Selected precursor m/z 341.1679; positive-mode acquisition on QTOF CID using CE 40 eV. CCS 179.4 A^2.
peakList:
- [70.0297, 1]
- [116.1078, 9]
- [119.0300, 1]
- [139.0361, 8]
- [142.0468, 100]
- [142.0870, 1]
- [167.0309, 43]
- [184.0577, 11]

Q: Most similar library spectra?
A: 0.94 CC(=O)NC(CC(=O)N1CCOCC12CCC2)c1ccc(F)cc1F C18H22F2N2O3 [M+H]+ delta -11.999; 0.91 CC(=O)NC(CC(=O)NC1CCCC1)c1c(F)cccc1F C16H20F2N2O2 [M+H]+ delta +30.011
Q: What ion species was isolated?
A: [M+H]+
Q: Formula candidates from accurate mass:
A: C17H22F2N2O3 (+2.3 ppm), C15H24F4N2S (+2.9 ppm), C15H19F3N6 (-5.0 ppm); 45 CHNOPSFCl formulas within 10 ppm
Q: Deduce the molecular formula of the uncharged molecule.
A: C17H22F2N2O3
Q: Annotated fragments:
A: 184.0577 C9H8F2NO+; 167.0309 C9H5F2O+; 142.0468 C7H6F2N+; 139.0361 C8H5F2+; 116.1078 C6H14NO+
Q: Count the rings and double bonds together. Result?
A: 7
Q: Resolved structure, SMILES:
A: CCC1CN(C(=O)CC(NC(C)=O)c2c(F)cccc2F)CCO1
